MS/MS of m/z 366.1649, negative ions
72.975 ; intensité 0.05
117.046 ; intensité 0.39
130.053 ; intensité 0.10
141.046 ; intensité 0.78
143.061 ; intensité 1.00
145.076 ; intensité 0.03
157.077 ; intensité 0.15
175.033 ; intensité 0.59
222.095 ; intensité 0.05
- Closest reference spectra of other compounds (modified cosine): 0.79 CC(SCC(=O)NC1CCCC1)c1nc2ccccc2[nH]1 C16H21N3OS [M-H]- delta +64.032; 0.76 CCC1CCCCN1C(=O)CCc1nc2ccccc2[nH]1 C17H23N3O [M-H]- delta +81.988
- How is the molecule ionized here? [M-H]-
- Based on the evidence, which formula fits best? C21H25N3OS
- Precursor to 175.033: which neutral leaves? C12H17NO
- Candidate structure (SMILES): CC(CCc1ccccc1)NC(=O)CSC(C)c1nc2ccccc2[nH]1
- MS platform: Bruker timsTOF Pro 2
- CE: 60 eV
- Collision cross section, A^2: 189.4
